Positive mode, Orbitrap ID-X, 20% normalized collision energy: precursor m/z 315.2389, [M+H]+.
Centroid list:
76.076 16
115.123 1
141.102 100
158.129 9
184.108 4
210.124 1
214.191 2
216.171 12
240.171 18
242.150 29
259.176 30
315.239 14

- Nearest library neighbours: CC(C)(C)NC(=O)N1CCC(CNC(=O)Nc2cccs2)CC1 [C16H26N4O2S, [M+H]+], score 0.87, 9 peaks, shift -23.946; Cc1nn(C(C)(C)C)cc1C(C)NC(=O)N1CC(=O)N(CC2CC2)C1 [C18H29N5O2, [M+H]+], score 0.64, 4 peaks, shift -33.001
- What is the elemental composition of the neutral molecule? C15H30N4O3
- Exercise: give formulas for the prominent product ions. 259.176 C11H23N4O3+; 242.150 C11H20N3O3+; 240.171 C12H22N3O2+; 216.171 C10H22N3O2+; 184.108 C8H14N3O2+; 158.129 C7H16N3O+; 141.102 C7H13N2O+; 76.076 C3H10NO+
- Substructure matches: methoxy, urea, piperidine
- What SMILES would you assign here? COCCNC(=O)NCC1CCN(C(=O)NC(C)(C)C)CC1
